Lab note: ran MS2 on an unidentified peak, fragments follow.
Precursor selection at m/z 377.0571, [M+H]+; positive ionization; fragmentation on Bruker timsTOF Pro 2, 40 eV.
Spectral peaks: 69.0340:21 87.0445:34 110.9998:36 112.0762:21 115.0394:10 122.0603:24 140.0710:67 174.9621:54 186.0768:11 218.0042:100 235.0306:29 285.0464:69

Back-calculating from [M+H]+, 377.0571 - 1.0073 yields a neutral mass of 376.0498 Da.
Taking C14H17ClN2O6S from the 194 candidates at 10 ppm (+0.6 ppm error, RDBE 7).
The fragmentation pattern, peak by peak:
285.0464 C12H14ClN2O2S+, loss of C2H4O4
235.0306 C8H12ClN2O2S+, loss of C6H6O4
218.0042 C8H9ClNO2S+, loss of C6H9NO4
174.9621 C6H4ClO2S+, loss of C8H14N2O4
140.0710 C7H10NO2+, loss of C7H8ClNO4S
122.0603 C7H8NO+, loss of C7H10ClNO5S
112.0762 C6H10NO+, loss of C8H8ClNO5S
110.9998 C6H4Cl+, loss of C8H14N2O6S
87.0445 C4H7O2+, loss of C10H11ClN2O4S
Identity: (2R,5S)-5-{[2-(3-chlorobenzenesulfonamido)ethyl]carbamoyl}oxolane-2-carboxylic acid, C14H17ClN2O6S, structure O=C(O)C1CCC(C(=O)NCCNS(=O)(=O)c2cccc(Cl)c2)O1.
